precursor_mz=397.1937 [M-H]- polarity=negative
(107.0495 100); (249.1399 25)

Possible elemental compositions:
C16H33ClFN4O2P (-1.0 ppm), C23H27FN2O3 (+1.0 ppm), C11H27F5N8S (+2.6 ppm); 41 CHNOPSFCl formulas within 5 ppm
Which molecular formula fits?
C23H27FN2O3
What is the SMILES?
Cc1cccc(OCC(=O)N2CCCC(C)(C(=O)NCc3cccc(F)c3)C2)c1
Name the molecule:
N-[(3-FLUOROPHENYL)METHYL]-3-METHYL-1-[2-(3-METHYLPHENOXY)ACETYL]PIPERIDINE-3-CARBOXAMIDE
Instrument:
Orbitrap ID-X
Energy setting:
NCE 30
